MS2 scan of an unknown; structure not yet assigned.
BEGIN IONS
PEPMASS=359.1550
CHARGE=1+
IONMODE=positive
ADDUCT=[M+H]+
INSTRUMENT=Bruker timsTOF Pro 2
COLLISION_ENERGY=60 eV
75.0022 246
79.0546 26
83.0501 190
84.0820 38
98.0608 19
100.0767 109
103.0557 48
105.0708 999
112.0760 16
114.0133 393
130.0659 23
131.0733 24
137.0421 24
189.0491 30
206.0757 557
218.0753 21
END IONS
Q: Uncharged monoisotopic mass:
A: 358.1463
Q: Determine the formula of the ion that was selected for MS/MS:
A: C18H23N4O2S+
Q: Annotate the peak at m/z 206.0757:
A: C10H12N3S+
Q: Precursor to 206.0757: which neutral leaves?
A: C8H11NO2
Q: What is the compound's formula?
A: C18H22N4O2S
Q: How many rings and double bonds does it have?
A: 10
Q: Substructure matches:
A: amide; benzene ring
Q: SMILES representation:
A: Cc1ccc(Cc2nnc(NC(=O)CCNC(=O)C3CCC3)s2)cc1
